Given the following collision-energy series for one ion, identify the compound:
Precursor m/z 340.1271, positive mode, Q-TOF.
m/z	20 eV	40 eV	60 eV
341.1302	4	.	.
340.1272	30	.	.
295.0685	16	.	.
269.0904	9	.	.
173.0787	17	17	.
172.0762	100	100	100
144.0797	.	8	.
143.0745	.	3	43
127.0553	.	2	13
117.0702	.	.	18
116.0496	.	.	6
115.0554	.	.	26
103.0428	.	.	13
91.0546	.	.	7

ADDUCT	[M+Na]+
FORMULA	C16H19N3O4
SMILES	CCNC(=O)NC(=O)COC(=O)c1ccc(N2CC=CC2)cc1
